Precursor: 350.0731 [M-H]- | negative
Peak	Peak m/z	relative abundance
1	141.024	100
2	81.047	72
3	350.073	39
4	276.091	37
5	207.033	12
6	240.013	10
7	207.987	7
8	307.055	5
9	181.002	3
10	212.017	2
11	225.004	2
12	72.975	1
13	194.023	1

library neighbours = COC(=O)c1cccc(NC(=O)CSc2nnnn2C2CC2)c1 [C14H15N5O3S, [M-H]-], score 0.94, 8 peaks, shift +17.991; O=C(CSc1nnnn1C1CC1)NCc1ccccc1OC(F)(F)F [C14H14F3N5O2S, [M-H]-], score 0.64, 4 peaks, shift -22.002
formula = C14H14FN5O3S
fragments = 240.013 C10H7FNO3S-, 207.987 C9H3FNO2S-, 141.024 C4H5N4S-
smiles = COC(=O)c1cc(NC(=O)CSc2nnnn2C2CC2)ccc1F
name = methyl 5-{2-[(1-cyclopropyl-1H-1,2,3,4-tetrazol-5-yl)sulfanyl]acetamido}-2-fluorobenzoate
instrument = Bruker timsTOF Pro 2
collision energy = 20 eV
ccs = 179.7
